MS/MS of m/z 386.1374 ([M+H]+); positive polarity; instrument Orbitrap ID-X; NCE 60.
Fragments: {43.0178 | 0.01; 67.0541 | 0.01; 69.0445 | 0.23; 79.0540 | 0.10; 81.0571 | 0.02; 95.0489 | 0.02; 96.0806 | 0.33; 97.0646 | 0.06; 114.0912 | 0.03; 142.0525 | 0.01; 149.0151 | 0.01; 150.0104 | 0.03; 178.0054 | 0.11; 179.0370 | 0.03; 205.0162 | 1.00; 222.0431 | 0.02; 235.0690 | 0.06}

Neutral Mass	385.1306
Precursor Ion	C19H21ClN5O2+
Fragments	205.0162 C10H6ClN2O+; 97.0646 C6H9O+; 96.0806 C6H10N+; 79.0540 C6H7+; 69.0445 C3H5N2+
Formula	C19H20ClN5O2
Rdbe	12
Groups	amide, alcohol, benzene ring, imidazole, pyrazole, aryl chloride
Smiles	O=C(NC1CC(Cn2ccnc2)CC1O)c1cn[nH]c1-c1ccc(Cl)cc1
